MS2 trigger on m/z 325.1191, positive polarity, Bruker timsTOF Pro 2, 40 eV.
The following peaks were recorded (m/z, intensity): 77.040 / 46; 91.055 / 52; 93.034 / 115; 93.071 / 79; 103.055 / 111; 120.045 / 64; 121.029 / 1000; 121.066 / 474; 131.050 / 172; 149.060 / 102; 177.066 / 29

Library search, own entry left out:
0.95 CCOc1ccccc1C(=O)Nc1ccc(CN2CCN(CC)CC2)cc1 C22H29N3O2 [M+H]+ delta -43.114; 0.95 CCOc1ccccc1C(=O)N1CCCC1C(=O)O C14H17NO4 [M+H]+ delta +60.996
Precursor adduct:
[M+H]+
Suggest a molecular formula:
C18H16N2O4
State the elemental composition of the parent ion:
C18H17N2O4+
Identify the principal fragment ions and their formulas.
131.050 C9H7O+; 121.066 C8H9O+; 121.029 C7H5O2+
Key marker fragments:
77.040 = phenyl
Top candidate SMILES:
CCOc1ccccc1C(=O)Nc1ccc2c(c1)C(=O)N(C)C2=O
